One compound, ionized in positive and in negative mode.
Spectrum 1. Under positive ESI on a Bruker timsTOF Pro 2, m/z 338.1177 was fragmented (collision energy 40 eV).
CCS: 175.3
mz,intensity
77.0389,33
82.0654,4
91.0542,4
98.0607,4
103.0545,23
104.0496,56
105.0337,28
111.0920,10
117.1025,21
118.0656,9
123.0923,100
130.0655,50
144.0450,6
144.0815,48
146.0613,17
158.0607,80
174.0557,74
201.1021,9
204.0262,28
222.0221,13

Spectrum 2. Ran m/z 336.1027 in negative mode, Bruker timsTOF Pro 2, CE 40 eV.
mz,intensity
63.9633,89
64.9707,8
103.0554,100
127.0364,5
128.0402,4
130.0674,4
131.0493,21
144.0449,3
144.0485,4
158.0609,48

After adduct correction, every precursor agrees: 337.1104 from 338.1177 as [M+H]+; 337.1100 from 336.1027 as [M-H]-.
formula	C15H19N3O4S
fragments	from the [M-H]- precursor, 158.0609 C10H8NO-, 130.0674 C9H8N-, 64.9707 HO2S-, 63.9633 O2S-
smiles	CC(NS(=O)(=O)Cc1cc(-c2ccccc2)no1)C(=O)N(C)C
